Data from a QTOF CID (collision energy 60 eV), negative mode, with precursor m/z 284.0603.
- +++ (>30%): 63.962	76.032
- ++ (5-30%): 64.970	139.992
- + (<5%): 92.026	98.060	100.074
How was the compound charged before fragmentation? [M-H]-. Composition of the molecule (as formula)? C12H15NO5S. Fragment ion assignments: 139.992 C6H4O2S-, 76.032 C6H4-, 64.970 HO2S-, 63.962 O2S-. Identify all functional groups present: carboxylic acid; sulfonamide; benzene ring; morpholine. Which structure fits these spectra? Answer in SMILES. CC1COCCN1S(=O)(=O)c1ccc(C(=O)O)cc1.
